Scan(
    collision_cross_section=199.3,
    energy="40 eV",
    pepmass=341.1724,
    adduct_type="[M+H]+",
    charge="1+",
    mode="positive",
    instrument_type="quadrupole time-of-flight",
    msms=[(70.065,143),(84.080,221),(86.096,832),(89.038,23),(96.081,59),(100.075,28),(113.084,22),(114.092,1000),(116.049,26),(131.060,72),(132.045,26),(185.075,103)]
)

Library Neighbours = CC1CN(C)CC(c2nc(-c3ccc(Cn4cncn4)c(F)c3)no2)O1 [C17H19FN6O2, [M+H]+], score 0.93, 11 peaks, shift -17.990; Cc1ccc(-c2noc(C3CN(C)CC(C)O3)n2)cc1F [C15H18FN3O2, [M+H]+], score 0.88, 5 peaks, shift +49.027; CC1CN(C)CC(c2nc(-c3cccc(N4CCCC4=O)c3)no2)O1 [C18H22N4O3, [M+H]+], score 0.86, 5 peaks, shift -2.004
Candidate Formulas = C17H20N6O2 (+1.0 ppm), C16H25ClN4O2 (-4.4 ppm), C25H21F (+7.0 ppm), C18H29O2PS (+7.5 ppm), C17H25FN2O2S (+9.0 ppm); 47 CHNOPSFCl formulas within 10 ppm
Formula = C17H20N6O2
Smiles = C1(C)CN(C)CC(c2nc(-c3ccc(Cn4cncn4)cc3)no2)O1
Name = (2R,6R)-2,4-dimethyl-6-(3-{4-[(1H-1,2,4-triazol-1-yl)methyl]phenyl}-1,2,4-oxadiazol-5-yl)morpholine
